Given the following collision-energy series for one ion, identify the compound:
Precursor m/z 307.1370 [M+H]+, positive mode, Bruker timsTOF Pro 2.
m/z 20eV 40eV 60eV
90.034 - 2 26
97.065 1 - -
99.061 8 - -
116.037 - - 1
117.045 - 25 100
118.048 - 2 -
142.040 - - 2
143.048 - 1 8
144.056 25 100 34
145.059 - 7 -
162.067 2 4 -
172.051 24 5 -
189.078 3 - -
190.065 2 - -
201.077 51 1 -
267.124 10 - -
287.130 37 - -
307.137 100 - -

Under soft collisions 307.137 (C15H17F2N4O+) leads; under hard collisions 117.045 (C7H5N2+) leads.
1. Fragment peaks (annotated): 287.130 C15H16FN4O+, 267.124 C15H15N4O+, 201.077 C10H9N4O+, 172.051 C9H6N3O+, 117.045 C7H5N2+
2. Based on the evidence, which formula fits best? C15H16F2N4O
3. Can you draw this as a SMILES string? CC1CN(C(=O)c2cccc(-n3cccn3)n2)CCC1(F)F
4. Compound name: 2-(4,4-difluoro-3-methylpiperidine-1-carbonyl)-6-(1H-pyrazol-1-yl)pyridine
